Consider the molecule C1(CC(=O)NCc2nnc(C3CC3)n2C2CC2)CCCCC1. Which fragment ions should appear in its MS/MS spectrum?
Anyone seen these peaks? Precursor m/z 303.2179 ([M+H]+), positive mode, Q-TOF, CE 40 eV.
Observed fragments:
30-100%: 162.103 [C9H12N3+]; 179.130 [C9H15N4+]. 5-30%: 97.102 [C7H13+]; 110.072 [C5H8N3+]; 122.073 [C6H8N3+]; 134.072 [C7H8N3+]; 137.083 [C6H9N4+]; 150.104 [C8H12N3+].
